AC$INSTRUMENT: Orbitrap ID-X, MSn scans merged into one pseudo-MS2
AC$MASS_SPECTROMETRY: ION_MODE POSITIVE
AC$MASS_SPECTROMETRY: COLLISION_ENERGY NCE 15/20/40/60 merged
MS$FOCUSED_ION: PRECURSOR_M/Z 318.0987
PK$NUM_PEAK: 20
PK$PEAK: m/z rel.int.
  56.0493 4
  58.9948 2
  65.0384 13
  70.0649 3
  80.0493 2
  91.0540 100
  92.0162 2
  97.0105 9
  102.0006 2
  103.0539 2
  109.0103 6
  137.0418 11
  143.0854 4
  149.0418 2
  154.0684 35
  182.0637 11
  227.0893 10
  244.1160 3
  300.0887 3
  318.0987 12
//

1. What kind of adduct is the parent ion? [M+H]+
2. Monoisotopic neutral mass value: 317.0908
3. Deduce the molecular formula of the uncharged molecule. C17H19NOS2
4. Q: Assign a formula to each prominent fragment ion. 182.0637 C9H12NOS+, 154.0684 C8H12NS+, 137.0418 C8H9S+, 109.0103 C6H5S+, 97.0105 C5H5S+, 91.0540 C7H7+, 56.0493 C3H6N+
5. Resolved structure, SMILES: O=C(CSCc1ccccc1)NCC1(c2ccsc2)CC1
